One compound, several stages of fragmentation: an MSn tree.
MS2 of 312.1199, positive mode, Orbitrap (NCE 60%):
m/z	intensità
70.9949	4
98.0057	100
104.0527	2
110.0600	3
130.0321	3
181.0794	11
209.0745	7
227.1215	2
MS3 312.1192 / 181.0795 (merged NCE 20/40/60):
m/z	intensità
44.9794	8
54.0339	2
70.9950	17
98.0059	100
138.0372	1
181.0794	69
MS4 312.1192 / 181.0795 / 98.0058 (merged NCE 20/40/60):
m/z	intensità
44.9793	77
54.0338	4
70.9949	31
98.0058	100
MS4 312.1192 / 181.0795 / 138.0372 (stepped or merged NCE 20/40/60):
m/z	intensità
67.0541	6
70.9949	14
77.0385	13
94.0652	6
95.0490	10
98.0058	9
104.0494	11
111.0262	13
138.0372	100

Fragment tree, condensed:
C14H22N3OS2+, minus C5H9NOS gives C9H13N2S+, minus C5H9N gives C4H4NS+
C14H22N3OS2+, minus C5H9NOS gives C9H13N2S+, minus C2H5N gives C7H8NS+
{"adduct": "[M+H]+", "formula": "C14H21N3OS2", "smiles": "O=C(C1CCCN(Cc2cncs2)C1)N1CCSCC1"}
